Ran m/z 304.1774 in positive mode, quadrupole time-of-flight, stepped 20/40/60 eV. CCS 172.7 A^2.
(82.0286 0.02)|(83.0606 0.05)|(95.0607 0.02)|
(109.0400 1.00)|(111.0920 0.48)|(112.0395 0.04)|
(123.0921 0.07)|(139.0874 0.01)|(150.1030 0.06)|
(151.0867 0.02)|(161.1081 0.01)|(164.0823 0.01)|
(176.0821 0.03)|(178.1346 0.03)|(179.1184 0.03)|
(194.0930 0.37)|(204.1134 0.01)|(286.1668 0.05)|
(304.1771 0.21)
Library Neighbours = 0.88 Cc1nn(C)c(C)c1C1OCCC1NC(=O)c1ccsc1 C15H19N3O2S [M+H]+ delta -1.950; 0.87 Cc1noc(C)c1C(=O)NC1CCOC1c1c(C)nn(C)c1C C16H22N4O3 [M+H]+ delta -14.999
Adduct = [M+H]+
Formula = C15H21N5O2
Smiles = Cc1nn(C)c(C)c1C1OCCC1NC(=O)c1ccnn1C
